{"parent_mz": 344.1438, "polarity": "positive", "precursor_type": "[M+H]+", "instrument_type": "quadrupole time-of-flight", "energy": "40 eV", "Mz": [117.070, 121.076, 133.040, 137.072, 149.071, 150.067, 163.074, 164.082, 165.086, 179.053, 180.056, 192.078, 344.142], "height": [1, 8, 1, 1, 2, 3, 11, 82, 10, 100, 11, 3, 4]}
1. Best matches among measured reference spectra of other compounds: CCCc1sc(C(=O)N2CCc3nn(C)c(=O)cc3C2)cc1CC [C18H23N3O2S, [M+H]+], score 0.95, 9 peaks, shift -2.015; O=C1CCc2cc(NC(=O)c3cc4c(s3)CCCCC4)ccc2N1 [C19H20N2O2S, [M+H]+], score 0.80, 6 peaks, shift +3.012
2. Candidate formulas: C18H21N3O2S (+3.1 ppm), C13H27FNO4PS (-5.0 ppm), C15H17N7O3 (-8.1 ppm); 57 CHNOPSFCl formulas within 10 ppm
3. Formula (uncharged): C18H21N3O2S
4. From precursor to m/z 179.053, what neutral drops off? C8H11N3O
5. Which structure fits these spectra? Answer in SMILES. CC1CCc2sc(C(=O)N3CCc4nn(C)c(=O)cc4C3)cc2C1
